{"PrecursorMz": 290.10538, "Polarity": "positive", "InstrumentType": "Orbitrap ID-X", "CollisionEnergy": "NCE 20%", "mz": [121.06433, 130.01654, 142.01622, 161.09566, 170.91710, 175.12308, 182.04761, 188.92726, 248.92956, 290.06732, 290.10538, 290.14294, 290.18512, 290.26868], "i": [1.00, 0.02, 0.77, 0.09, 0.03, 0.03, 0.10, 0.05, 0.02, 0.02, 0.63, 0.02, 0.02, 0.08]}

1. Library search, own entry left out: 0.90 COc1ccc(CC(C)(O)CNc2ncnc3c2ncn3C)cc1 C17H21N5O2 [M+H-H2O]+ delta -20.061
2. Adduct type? [M+H-H2O]+
3. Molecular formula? C15H18ClN3O2
4. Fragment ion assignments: 182.04761 C8H9ClN3+, 142.01622 C5H5ClN3+, 121.06433 C8H9O+
5. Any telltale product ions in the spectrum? 121.06433 = methoxybenzyl
6. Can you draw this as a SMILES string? COc1ccc(CC(C)(O)CNc2ncc(Cl)cn2)cc1
7. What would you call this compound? 1-[(5-Chloropyrimidin-2-yl)amino]-3-(4-methoxyphenyl)-2-methylpropan-2-ol
